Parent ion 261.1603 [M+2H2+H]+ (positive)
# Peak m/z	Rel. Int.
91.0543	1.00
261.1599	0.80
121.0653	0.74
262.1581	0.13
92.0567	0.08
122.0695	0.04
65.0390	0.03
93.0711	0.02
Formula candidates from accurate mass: C10H19F3N2S (-1.5 ppm), C15H16N2O2 (+2.1 ppm), C8H13FN8O (+8.2 ppm); 19 CHNOPSFCl formulas within 10 ppm. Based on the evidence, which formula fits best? C15H16N2O2. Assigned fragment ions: 121.0653 C8H9O+, 91.0543 C7H7+, 65.0390 C5H5+. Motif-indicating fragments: 121.0653 = methoxybenzyl; 91.0543 = benzyl/tropylium. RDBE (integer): 9. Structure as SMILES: COc1ccc(CC(=O)Nc2cc(C)ccn2)cc1. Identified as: 2-(4-methoxyphenyl)-N-(4-methylpyridin-2-yl)acetamide. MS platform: Bruker timsTOF Pro 2. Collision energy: stepped 20/40/60 eV. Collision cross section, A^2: 159.2.
